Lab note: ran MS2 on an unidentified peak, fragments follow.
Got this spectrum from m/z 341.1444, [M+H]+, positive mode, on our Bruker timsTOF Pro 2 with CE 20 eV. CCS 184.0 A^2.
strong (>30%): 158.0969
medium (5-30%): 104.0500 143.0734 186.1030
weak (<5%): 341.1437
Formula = C18H20N4OS
Smiles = C(C)(C)(NC(=O)C(C)c1cccs1)c1cn(-c2ccccc2)nn1
